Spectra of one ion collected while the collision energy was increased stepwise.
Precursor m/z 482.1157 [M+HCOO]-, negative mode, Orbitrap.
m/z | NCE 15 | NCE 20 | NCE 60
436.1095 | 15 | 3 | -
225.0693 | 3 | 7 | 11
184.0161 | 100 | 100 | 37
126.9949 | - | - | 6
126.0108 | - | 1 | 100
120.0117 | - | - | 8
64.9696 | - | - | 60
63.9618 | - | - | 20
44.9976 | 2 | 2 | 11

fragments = 436.1095 C20H23ClN3O4S-; 64.9696 HO2S-; 63.9618 O2S-
formula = C20H24ClN3O4S
smiles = O=C(COc1ccc(Cl)cc1)NCCS(=O)(=O)N1CCN(c2ccccc2)CC1
